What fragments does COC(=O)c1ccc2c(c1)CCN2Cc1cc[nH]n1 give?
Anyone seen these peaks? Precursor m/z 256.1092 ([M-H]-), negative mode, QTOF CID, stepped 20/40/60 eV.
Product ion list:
m/z          height       Annotation
--------------------------------------
115.0419     4            C8H5N-
116.0503     23           C8H6N-
117.0583     39           C8H7N-
160.0400     3            C9H6NO2-
161.0479     36           C9H7NO2-
176.0713     100          C10H10NO2-
256.1087     3            C14H14N3O2-
